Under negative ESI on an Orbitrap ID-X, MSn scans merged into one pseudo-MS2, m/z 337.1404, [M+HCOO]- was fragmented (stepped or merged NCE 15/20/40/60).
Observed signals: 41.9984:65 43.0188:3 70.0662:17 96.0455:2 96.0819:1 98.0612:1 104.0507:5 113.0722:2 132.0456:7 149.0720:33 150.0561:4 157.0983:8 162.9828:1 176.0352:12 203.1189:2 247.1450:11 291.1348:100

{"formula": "C15H20N2O4", "neutral_losses": "CH2O2 (formic acid from the adduct) to 291.1348", "name": "3-({[(2,5-dimethyloxolan-3-yl)carbamoyl]amino}methyl)benzoic acid", "smiles": "CC1CC(NC(=O)NCc2cccc(C(=O)O)c2)C(C)O1"}
